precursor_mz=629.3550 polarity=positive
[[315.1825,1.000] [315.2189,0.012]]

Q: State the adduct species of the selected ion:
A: [2M+H]+
Q: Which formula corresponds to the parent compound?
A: C17H22N4O2
Q: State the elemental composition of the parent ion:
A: C34H45N8O4+
Q: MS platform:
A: Bruker timsTOF Pro 2
Q: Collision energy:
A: 20 eV
Q: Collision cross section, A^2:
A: 255.7
